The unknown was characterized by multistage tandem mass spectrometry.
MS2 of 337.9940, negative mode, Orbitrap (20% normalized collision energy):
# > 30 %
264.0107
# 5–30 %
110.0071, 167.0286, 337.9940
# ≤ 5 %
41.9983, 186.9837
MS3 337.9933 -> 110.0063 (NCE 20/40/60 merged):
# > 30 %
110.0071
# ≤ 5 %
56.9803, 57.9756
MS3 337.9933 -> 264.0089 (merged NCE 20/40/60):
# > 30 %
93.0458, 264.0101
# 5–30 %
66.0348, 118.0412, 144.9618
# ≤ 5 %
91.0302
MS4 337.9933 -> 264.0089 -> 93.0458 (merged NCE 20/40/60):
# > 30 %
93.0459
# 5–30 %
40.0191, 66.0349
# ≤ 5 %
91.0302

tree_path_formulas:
C14H10Cl2N3OS- -(C9H6Cl2N2O)-> C5H4NS-
adduct	[M-H]-
formula	C14H11Cl2N3OS
smiles	O=C(CSc1ccccn1)NN=Cc1ccc(Cl)c(Cl)c1
